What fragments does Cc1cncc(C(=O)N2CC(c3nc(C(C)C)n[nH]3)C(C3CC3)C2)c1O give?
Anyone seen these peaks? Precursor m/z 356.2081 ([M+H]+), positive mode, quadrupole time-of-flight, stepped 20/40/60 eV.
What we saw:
Major (>30%)	192.1505, 221.1769, 356.2089
Moderate (5-30%)	112.0876, 136.0401, 150.1034
Minor (<5%)	108.0467, 138.1034
CCS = 187.6
